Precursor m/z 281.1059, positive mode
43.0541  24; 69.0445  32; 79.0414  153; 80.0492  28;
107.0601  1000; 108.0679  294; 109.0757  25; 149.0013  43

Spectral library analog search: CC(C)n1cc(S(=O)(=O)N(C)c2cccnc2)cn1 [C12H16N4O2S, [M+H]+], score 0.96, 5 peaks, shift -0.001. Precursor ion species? [M+H]+. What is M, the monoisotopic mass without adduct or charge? 280.0994. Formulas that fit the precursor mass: C9H14F2N4O4 (+1.1 ppm), C11H20O6S (+2.0 ppm), C12H16N4O2S (-2.8 ppm); 14 CHNOPSFCl formulas within 5 ppm. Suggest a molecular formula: C12H16N4O2S. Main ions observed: 108.0679 C6H8N2+, 107.0601 C6H7N2+, 79.0414 C5H5N+, 69.0445 C3H5N2+. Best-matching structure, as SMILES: CC(C)n1cnc(S(=O)(=O)N(C)c2cccnc2)c1. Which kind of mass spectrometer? Orbitrap ID-X. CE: NCE 60%.
